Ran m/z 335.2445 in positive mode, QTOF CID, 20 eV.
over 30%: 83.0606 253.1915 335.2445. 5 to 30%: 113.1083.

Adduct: [M+H]+
Neutral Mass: 334.2369
Formula: C18H30N4O2
Smiles: CCC1CC(C(=O)N2CCN(CC)C(c3nccn3C)C2)CCO1
